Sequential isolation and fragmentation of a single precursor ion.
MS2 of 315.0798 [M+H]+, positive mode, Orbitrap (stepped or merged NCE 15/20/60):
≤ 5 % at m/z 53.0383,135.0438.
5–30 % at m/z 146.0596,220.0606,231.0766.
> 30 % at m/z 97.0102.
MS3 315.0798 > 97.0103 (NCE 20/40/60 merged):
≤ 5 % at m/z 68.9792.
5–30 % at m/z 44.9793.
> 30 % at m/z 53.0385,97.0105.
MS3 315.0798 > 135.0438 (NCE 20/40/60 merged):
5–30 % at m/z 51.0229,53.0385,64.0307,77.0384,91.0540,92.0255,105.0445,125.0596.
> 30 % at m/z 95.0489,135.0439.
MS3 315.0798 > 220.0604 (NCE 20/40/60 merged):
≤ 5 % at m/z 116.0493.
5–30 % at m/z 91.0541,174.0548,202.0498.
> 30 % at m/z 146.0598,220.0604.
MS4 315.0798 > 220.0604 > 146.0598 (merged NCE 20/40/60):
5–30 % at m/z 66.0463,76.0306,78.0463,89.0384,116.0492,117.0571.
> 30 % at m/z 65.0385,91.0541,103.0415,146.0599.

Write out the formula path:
C16H15N2O3S+ -(C11H10N2O3)-> C5H5S+
Q: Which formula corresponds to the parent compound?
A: C16H14N2O3S
Q: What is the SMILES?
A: COc1ccc(-c2cnc(C(=O)NCc3cccs3)o2)cc1
